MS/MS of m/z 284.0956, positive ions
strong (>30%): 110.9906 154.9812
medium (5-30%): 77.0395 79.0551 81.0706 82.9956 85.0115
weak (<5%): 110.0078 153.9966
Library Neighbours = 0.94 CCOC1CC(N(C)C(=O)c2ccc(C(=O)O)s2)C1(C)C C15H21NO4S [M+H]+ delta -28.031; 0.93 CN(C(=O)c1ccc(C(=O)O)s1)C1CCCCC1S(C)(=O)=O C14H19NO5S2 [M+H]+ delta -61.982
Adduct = [M+H]+
Neutral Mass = 283.0878
Candidate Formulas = C13H17NO4S (+1.7 ppm), C14H10FN5O (+4.9 ppm), C12H20Cl2FNO (-8.0 ppm); 26 CHNOPSFCl formulas within 10 ppm
Formula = C13H17NO4S
Fragments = 154.9812 C6H3O3S+; 110.9906 C5H3OS+; 79.0551 C6H7+
Rdbe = 6
Smiles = COCCC1(NC(=O)c2ccc(C(=O)O)s2)CCC1
Instrument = Bruker timsTOF Pro 2
Collision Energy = 60 eV
Ccs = 164.1
